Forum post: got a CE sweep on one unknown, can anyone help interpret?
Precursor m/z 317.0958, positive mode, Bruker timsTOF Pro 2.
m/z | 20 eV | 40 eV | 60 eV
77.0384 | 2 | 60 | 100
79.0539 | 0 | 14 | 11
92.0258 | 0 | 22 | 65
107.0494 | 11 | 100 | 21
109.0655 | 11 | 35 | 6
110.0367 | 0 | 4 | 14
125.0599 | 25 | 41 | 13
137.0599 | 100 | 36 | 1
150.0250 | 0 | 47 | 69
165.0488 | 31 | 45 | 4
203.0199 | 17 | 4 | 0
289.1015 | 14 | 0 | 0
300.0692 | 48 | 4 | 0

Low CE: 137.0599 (C8H9O2+) most intense. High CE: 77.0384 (C6H5+) most intense.
ADDUCT: [M+H]+
FRAGMENTS: 300.0692 C16H14NO3S+, 289.1015 C15H17N2O2S+, 165.0488 C8H9N2S+, 150.0250 C7H6N2S+, 137.0599 C8H9O2+, 125.0599 C7H9O2+, 110.0367 C6H6O2+, 109.0655 C7H9O+
FORMULA: C16H16N2O3S
SMILES: CCc1cc(C#N)c(NC(=O)COc2cccc(OC)c2)s1
